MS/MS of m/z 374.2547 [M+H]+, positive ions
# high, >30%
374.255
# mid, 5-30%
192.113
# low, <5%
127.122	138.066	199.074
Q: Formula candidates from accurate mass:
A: C20H31N5O2 (-0.9 ppm), C15H31F4N5O (+2.5 ppm), C19H35NO6 (+2.6 ppm), C15H34F3N5S (-3.4 ppm); 10 CHNOPSFCl formulas within 5 ppm
Q: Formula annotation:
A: C20H31N5O2
Q: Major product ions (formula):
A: 192.113 C10H14N3O+
Q: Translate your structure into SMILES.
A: CCN1CCN(CC#CCOC2CCN(c3nccn(C)c3=O)CC2)CC1
Q: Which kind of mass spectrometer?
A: Orbitrap ID-X
Q: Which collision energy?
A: 20% (normalized)
